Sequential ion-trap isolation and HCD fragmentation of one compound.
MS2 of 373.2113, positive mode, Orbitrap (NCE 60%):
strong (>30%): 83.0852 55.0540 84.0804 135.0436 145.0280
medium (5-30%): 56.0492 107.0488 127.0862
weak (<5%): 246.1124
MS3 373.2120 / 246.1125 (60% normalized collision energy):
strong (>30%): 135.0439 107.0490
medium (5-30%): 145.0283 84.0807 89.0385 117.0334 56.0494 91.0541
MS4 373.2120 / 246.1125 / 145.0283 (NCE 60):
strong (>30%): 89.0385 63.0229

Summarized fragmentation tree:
C21H29N2O4+, minus C7H13NO gives C14H16NO3+, minus C5H11NO gives C9H5O2+
1. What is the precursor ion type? [M+H]+
2. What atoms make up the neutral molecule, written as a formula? C21H28N2O4
3. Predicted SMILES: O=C(O)c1ccc(CC(=O)N2CCC(NC(=O)C3CCCCC3)CC2)cc1
